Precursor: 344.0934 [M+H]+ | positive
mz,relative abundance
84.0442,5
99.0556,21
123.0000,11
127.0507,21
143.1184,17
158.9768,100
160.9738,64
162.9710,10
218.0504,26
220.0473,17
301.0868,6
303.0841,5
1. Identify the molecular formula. C15H19Cl2N3O2
2. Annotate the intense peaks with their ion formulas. 218.0504 C10H14Cl2N+, 158.9768 C7H5Cl2+, 143.1184 C7H15N2O+, 127.0507 C5H7N2O2+, 99.0556 C4H7N2O+
3. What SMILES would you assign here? CC(C)N(Cc1ccc(Cl)c(Cl)c1)C(=O)C1(NC(N)=O)CC1
4. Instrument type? Bruker timsTOF Pro 2
5. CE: stepped 20/40/60 eV
6. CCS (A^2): 172.4
